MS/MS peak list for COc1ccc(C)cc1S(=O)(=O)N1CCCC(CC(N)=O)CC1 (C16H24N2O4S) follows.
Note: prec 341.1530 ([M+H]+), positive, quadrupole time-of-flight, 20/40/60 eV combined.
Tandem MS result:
77.039 (9) [C6H5+]  91.055 (45) [C7H7+]  93.070 (13) [C7H9+]  96.082 (2) [C6H10N+]  105.033 (2) [C7H5O+]  109.065 (5) [C7H9O+]  112.112 (4) [C7H14N+]  121.066 (4) [C8H9O+]  137.060 (6)  154.087 (3)  185.027 (58) [C8H9O3S+]  280.101 (16) [C14H18NO3S+]  324.127 (100) [C16H22NO4S+]  341.153 (19) [C16H25N2O4S+]
